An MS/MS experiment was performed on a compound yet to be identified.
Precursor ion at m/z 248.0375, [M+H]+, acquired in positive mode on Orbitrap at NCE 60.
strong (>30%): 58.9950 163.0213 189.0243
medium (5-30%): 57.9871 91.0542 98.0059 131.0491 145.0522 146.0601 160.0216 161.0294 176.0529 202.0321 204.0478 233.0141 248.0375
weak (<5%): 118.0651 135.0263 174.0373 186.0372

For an [M+H]+ ion, the uncharged species has mass 248.0375 - 1.0073 = 247.0302 Da.
Formula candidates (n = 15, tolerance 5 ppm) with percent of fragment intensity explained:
C12H9NO3S -0.4 ppm, 100%
C6H8F3NO6 -0.6 ppm, 58%
C6H10N5O2PS +3.8 ppm, 83%
C6H10N5O2PS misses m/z 176.0529; C12H9NO3S gets it as C10H10NS+.
The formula C12H9NO3S best accounts for the observed fragments, at -0.4 ppm and RDBE 9.
The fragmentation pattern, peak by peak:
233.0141 C11H7NO3S+, loss of CH3
204.0478 C11H10NOS+, loss of carbon dioxide (CO2)
202.0321 C11H8NOS+, loss of formic acid (or H2O + CO) (CH2O2)
189.0243 C10H7NOS+, loss of C2H3O2
176.0529 C10H10NS+, loss of C2O3
161.0294 C9H7NS+, loss of C3H3O3
91.0542 C7H7+, loss of C5H3NO3S; benzyl/tropylium
Structural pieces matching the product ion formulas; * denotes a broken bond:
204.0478 *c1cnc(-c2ccc3c(c2)CCO3)s1
202.0321 *c1cnc(-c2ccc3c(c2)CCO3)s1
Solution: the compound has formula C12H9NO3S and SMILES O=C(O)c1cnc(-c2ccc3c(c2)CCO3)s1.
